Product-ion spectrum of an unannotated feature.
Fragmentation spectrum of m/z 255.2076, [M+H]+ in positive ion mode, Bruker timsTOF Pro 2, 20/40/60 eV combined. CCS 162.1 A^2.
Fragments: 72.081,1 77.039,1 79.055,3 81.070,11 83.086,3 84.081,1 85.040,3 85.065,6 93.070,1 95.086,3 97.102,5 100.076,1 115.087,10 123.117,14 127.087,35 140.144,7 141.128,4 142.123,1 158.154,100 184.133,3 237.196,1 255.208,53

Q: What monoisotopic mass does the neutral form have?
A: 254.1994
Q: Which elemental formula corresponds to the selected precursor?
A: C14H27N2O2+
Q: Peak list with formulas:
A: 158.154 C9H20NO+, 127.087 C6H11N2O+, 123.117 C9H15+
Q: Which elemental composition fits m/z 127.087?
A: C6H11N2O+
Q: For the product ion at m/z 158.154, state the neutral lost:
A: C5H7NO
Q: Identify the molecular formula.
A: C14H26N2O2
Q: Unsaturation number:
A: 3
Q: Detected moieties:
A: urea
Q: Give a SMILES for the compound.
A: CC(C)(C)C1OCCC1CNC(=O)NCC1CC1
